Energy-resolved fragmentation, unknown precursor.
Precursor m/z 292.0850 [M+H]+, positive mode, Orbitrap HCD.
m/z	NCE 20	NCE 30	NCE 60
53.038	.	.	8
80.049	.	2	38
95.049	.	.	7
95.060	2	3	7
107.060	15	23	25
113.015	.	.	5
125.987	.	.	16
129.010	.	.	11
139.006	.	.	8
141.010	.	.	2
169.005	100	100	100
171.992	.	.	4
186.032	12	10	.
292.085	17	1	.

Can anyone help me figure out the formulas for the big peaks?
186.032 C8H9ClNO2+, 169.005 C8H6ClO2+, 129.010 C6H6ClO+, 125.987 C6H3ClO+, 107.060 C6H7N2+, 80.049 C5H6N+
Proposed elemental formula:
C14H14ClN3O2
2D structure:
COc1cc(Cl)ccc1C(=O)N1CCc2nc[nH]c2C1
Name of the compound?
5-(4-CHLORO-2-METHOXYBENZOYL)-4,5,6,7-TETRAHYDRO-1H-IMIDAZO[4,5-C]PYRIDINE
